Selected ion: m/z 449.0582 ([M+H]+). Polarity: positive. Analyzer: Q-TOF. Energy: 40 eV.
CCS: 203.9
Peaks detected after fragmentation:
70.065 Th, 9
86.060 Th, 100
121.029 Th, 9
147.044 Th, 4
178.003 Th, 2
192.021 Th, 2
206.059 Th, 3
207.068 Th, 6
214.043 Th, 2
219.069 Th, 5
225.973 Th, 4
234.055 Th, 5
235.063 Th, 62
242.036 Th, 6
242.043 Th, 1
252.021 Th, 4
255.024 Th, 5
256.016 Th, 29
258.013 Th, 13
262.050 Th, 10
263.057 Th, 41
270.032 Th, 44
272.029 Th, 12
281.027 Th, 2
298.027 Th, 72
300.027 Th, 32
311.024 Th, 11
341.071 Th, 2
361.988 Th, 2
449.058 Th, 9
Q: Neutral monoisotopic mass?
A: 448.0496
Q: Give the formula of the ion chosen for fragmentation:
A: C20H18ClN2O6S+
Q: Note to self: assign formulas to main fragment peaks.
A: 298.027 C16H9ClNO3+, 270.032 C15H9ClNO2+, 262.050 C16H8NO3+, 252.021 C15H7ClNO+, 234.055 C15H8NO2+, 147.044 C9H7O2+, 86.060 C4H8NO+, 70.065 C4H8N+
Q: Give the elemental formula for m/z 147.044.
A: C9H7O2+
Q: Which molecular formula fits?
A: C20H17ClN2O6S
Q: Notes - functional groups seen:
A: amide, sulfonamide, benzene ring, morpholine, aryl chloride
Q: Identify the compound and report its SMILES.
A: O=C(Nc1cc(S(=O)(=O)N2CCOCC2)ccc1Cl)c1cc(=O)c2ccccc2o1
Q: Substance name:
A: N-[2-chloro-5-(morpholine-4-sulfonyl)phenyl]-4-oxo-4H-chromene-2-carboxamide
